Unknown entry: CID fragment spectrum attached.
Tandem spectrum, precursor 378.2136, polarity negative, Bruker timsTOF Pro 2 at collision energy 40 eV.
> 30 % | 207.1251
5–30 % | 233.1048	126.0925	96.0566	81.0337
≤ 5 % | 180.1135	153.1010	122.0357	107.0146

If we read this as [M+HCOO]-, the neutral should be 378.2136 - 44.9982 = 333.2154 Da.
Elemental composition C17H27N5O2 (-3.2 ppm, RDBE 7), picked from 12 formulas within 10 ppm.
Formulas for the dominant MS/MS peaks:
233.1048 C11H13N4O2-, loss of C7H15NO2
207.1251 C10H15N4O-, loss of C8H13NO3
126.0925 C7H12NO-, loss of C11H16N4O3
96.0566 C4H6N3-, loss of C14H22N2O4
81.0337 C5H5O-, loss of C13H23N5O3
Explained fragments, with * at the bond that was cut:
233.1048 *C(=O)Nc1cnn(CC(=O)NC2CCCC2)c1
96.0566 *Cn1cc(N*)cn1
The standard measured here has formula C17H27N5O2 and structure C=CCC(CC)NC(=O)Nc1cnn(CC(=O)NC2CCCC2)c1.
Isomeric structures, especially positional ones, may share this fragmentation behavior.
